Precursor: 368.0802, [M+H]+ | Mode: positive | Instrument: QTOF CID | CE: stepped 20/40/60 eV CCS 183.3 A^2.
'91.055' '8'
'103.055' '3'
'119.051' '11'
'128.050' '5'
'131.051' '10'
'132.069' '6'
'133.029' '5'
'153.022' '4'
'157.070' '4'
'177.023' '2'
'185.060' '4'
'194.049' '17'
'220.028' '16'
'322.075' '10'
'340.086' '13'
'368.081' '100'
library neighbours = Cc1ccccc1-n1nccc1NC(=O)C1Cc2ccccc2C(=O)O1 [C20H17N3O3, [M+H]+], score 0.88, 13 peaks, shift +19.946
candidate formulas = C10H16ClFN7O3P (+1.2 ppm), C19H14ClN3O3 (+1.5 ppm), C9H21Cl2FN5O3P (-3.8 ppm), C19H17Cl2F2N (+6.3 ppm), C24H14ClNO (-9.4 ppm); 135 CHNOPSFCl formulas within 10 ppm
formula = C19H14ClN3O3
fragments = 340.086 C18H15ClN3O2+; 322.075 C18H13ClN3O+; 220.028 C10H7ClN3O+; 194.049 C9H9ClN3+; 131.051 C9H7O+; 128.050 C9H6N+; 119.051 C8H7O+; 91.055 C7H7+
diagnostic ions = 91.055 = benzyl/tropylium
rdbe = 14
smiles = O=C1OC(C(=O)Nc2ccnn2-c2ccc(Cl)cc2)Cc2ccccc21
name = N-[1-(4-chlorophenyl)-1H-pyrazol-5-yl]-1-oxo-3,4-dihydro-1H-2-benzopyran-3-carboxamide
